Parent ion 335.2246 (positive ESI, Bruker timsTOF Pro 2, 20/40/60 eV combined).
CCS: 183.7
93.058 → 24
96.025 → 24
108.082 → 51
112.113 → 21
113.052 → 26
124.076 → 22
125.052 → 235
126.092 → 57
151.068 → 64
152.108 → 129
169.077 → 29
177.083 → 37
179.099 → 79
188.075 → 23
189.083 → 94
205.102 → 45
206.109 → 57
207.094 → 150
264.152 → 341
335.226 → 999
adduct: [M+H]+
formula: C18H27FN4O
name: 1-(3-fluoropyridin-2-yl)-N-[3-(pyrrolidin-1-yl)propyl]piperidine-4-carboxamide
smiles: O=C(NCCCN1CCCC1)C1CCN(c2ncccc2F)CC1
